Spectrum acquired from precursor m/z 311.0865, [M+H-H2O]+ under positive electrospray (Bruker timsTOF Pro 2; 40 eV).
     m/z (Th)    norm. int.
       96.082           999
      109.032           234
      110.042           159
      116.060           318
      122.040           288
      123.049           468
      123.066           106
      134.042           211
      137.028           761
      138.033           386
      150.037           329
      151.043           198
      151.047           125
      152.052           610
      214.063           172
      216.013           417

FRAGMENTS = 216.013 C8H7FNO3S+; 134.042 C8H5FN+; 122.040 C7H5FN+; 96.082 C6H10N+
FORMULA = C14H17FN2O4S
RDBE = 7
SMILES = CS(=O)(=O)Nc1ccc(F)cc1C(=O)N1CC(O)C2(CC2)C1
NAME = N-(4-fluoro-2-{7-hydroxy-5-azaspiro[2.4]heptane-5-carbonyl}phenyl)methanesulfonamide
